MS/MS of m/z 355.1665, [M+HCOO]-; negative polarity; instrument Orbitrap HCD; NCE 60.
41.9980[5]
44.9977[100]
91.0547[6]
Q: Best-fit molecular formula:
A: C19H22N2O2
Q: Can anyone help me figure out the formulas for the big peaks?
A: 91.0547 C7H7-, 41.9980 CNO-
Q: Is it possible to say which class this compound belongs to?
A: Benzenoids / Benzene and substituted derivatives
Q: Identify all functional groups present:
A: amide, benzene ring
Q: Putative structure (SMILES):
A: c1ccc(CC(=O)NCCCNC(=O)Cc2ccccc2)cc1
